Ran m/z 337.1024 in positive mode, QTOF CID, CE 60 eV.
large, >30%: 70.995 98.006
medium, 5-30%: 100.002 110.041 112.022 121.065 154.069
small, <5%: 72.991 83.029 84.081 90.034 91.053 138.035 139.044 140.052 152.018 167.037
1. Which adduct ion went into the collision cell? [M+H]+
2. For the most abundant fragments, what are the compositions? 154.069 C8H12NS+, 110.041 C6H5FN+, 98.006 C4H4NS+, 90.034 C6H4N+
3. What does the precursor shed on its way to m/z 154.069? C8H6FNO3
4. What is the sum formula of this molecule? C16H17FN2O3S
5. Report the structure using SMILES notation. CC(C)(C)c1nc(CC(=O)Nc2cc(C(=O)O)ccc2F)cs1
6. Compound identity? 3-[2-(2-tert-butyl-1,3-thiazol-4-yl)acetamido]-4-fluorobenzoic acid
